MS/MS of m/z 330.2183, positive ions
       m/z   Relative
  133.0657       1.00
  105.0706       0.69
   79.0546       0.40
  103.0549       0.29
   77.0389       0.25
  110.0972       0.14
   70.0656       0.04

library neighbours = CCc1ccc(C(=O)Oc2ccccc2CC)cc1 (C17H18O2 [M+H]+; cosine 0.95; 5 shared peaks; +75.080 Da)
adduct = [M+H]+
candidate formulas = C19H27N3O2 (+2.1 ppm), C14H28ClN7 (+4.7 ppm), C14H27F4N3O (+6.1 ppm), C16H28F5N (-9.6 ppm); 19 CHNOPSFCl formulas within 10 ppm
formula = C19H27N3O2
fragments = 133.0657 C9H9O+; 105.0706 C8H9+; 79.0546 C6H7+
name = 1-[1-(4-ethylbenzoyl)piperidin-4-yl]pyrrolidine-2-carboxamide
smiles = c1(C(=O)N2CCC(N3CCCC3C(N)=O)CC2)ccc(CC)cc1
instrument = Bruker timsTOF Pro 2
collision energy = 60 eV
ccs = 188.5
